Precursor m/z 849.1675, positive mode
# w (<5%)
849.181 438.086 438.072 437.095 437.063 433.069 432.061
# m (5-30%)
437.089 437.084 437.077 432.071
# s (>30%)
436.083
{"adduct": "[2M+Na]+", "neutral_mass": "413.0909", "formula": "C19H18F3NO4S", "instrument": "Bruker timsTOF Pro 2", "collision_energy": "20/40/60 eV combined", "ccs": "260.2"}
